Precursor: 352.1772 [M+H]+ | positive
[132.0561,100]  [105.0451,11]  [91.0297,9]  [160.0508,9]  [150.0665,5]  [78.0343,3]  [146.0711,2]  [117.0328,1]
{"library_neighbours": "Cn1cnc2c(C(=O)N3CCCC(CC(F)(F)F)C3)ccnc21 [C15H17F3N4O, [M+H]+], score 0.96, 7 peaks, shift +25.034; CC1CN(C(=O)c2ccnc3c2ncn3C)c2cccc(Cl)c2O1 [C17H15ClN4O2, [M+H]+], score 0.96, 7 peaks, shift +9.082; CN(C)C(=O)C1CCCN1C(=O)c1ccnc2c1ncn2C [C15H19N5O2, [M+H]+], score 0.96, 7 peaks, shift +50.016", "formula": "C19H21N5O2", "groups": "amide, tertiary amine, benzene ring, pyridine, imidazole", "smiles": "CN(C)CC1CN(C(=O)c2ccnc3c2ncn3C)c2ccccc2O1", "instrument": "Bruker timsTOF Pro 2", "collision_energy": "60 eV", "ccs": "174.5"}
